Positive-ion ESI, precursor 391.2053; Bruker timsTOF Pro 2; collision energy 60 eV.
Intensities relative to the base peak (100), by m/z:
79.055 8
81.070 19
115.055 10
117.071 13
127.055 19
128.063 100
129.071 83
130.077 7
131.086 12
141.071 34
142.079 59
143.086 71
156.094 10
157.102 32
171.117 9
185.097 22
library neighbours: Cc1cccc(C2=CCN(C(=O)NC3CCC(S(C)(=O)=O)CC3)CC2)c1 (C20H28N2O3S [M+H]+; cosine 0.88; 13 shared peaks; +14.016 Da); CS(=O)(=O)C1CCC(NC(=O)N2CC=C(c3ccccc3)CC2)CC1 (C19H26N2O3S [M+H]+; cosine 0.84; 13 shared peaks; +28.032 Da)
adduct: [M+H]+
formula: C21H30N2O3S
fragments: 143.086 C11H11+; 142.079 C11H10+; 141.071 C11H9+; 129.071 C10H9+; 128.063 C10H8+
smiles: CCc1ccc(C2=CCN(C(=O)NC3CCC(S(C)(=O)=O)CC3)CC2)cc1
